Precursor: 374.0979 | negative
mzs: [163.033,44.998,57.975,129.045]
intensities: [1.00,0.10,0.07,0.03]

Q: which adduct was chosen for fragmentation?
[M+HCOO]-
Provide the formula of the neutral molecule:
C17H16FN3OS
Putative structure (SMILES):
Cc1cc(C)c(C#N)c(SCCC(=O)Nc2ccc(F)cc2)n1
Which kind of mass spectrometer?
Orbitrap ID-X
Collision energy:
NCE 60%
